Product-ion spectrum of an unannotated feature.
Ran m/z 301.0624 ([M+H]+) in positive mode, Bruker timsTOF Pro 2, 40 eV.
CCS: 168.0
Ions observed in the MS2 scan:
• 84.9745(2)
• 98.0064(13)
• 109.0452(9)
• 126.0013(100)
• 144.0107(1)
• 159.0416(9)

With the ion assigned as [M+H]+, the free molecule has mass 301.0624 - 1.0073 = 300.0551.
Elemental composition C13H11F3N2OS (+2.3 ppm, RDBE 8), picked from 68 formulas within 10 ppm.
Assigned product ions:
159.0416 C8H6F3+, loss of C5H6N2OS
126.0013 C5H4NOS+, loss of C8H8F3N
98.0064 C4H4NS+, loss of C9H8F3NO
Structural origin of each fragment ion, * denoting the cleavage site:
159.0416 *C(c1ccccc1)C(F)(F)F
126.0013 *C(=O)c1csc(C)n1
98.0064 *c1csc(C)n1
Note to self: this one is Cc1nc(C(=O)NC(c2ccccc2)C(F)(F)F)cs1, C13H11F3N2OS.
